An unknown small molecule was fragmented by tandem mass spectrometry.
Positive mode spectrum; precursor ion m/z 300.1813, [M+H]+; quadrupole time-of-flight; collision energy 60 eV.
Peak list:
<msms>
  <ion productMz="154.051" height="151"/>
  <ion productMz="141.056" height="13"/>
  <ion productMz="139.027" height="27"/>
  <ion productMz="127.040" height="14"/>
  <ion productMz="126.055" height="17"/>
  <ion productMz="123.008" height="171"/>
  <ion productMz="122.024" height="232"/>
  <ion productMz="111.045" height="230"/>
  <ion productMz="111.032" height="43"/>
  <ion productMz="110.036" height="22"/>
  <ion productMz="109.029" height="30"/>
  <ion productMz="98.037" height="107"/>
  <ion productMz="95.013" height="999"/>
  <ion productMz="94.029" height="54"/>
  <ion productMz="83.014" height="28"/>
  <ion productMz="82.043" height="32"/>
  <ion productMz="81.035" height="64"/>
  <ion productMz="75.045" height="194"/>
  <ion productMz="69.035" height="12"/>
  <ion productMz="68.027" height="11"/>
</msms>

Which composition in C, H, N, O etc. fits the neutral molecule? C15H25NO5. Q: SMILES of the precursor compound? COC(OC)c1ccc(C(=O)NC(CO)CC(C)(C)C)o1. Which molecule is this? 5-(dimethoxymethyl)-N-(1-hydroxy-4,4-dimethylpentan-2-yl)furan-2-carboxamide.
